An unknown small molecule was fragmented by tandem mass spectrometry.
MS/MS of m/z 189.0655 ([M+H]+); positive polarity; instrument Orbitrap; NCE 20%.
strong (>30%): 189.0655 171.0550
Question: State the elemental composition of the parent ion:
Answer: C10H9N2O2+
Question: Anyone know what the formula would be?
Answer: C10H8N2O2
Question: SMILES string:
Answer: O=C(O)c1ccccc1-c1cn[nH]c1
Question: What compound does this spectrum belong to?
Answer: 2-(1H-pyrazol-4-yl)benzoic acid
